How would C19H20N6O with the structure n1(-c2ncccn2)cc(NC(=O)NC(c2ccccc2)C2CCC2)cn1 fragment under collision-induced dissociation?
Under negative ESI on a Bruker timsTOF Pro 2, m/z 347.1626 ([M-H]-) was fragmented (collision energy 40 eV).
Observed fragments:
ProductMz: 118.040, 132.055, 133.050, 160.061
Relative: 16, 14, 85, 100
CCS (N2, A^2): 196.2
